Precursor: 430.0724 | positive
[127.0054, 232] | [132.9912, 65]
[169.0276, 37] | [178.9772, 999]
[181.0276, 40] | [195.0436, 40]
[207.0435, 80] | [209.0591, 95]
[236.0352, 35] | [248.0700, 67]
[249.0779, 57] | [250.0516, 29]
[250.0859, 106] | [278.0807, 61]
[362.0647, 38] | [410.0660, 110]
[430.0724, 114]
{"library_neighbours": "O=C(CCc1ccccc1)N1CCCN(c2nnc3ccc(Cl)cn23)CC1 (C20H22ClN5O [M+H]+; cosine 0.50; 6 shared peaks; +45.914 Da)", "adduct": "[M+H]+", "formula": "C17H15ClF3N5OS", "fragments": "410.0660 C17H15ClF2N5OS+, 250.0859 C11H13ClN5+, 248.0700 C11H11ClN5+, 209.0591 C9H10ClN4+, 207.0435 C9H8ClN4+, 195.0436 C8H8ClN4+, 181.0276 C7H6ClN4+, 178.9772 C6H2F3OS+", "smiles": "O=C(c1ccc(C(F)(F)F)s1)N1CCCN(c2nnc3ccc(Cl)cn23)CC1", "name": "1-{6-CHLORO-[1,2,4]TRIAZOLO[4,3-A]PYRIDIN-3-YL}-4-[5-(TRIFLUOROMETHYL)THIOPHENE-2-CARBONYL]-1,4-DIAZEPANE", "instrument": "Orbitrap ID-X", "collision_energy": "45% (normalized)"}
